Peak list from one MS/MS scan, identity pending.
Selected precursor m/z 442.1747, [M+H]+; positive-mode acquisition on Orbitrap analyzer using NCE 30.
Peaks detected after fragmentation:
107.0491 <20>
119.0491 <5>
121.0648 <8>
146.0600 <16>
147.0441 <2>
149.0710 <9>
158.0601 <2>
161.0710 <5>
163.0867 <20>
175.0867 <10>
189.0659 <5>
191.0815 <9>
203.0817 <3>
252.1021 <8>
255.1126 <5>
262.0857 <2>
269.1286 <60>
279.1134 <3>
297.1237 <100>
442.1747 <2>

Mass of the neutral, [M+H]+ basis: 442.1747 - 1.0073 = 441.1674 Da
For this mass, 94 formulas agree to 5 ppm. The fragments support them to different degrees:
C19H20FN9O3 +0.2 ppm, 100%
C21H23F4N3O3 -0.3 ppm, 99%
C20H24N7O3P -0.9 ppm, 100%
C21H24ClN7O2 -1.3 ppm, 100%
C26H23N3O4 -3.2 ppm, 99%
Fragment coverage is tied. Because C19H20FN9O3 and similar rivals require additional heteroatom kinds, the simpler C26H23N3O4 is chosen (-3.2 ppm; RDBE 17).
Fragment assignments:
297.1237 C17H17N2O3+, loss of C9H7NO
269.1286 C16H17N2O2+, loss of C10H7NO2
163.0867 C9H11N2O+, loss of C17H13NO3
146.0600 C9H8NO+, loss of C17H16N2O3
107.0491 C7H7O+, loss of C19H17N3O3
Substructures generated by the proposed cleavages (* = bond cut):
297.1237 *Cc1cc(C=NNC(=O)COc2ccccc2)ccc1OC
269.1286 *Cc1cc(C=NNC(=O)COc2ccccc2)ccc1*
163.0867 *Cc1cc(C=NN*)ccc1OC
146.0600 *Oc1cccc2cccnc12
Our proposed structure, COc1ccc(C=NNC(=O)COc2ccccc2)cc1COc1cccc2cccnc12, matches the formula C26H23N3O4.
